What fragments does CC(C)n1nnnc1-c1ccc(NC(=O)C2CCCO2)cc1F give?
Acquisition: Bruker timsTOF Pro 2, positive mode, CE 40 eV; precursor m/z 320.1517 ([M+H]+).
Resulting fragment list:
    71.0494|0.38
    111.0487|0.02
    117.0459|0.03
    125.0521|0.02
    136.0437|0.02
    137.0517|1.00
    138.0356|0.05
    150.0465|0.02
    152.0624|0.28
    162.0470|0.04
    180.0685|0.28
    204.0934|0.04
    206.0480|0.03
    207.0932|0.03
    222.1039|0.06
    235.0880|0.88
    250.1049|0.05
    278.1046|0.13
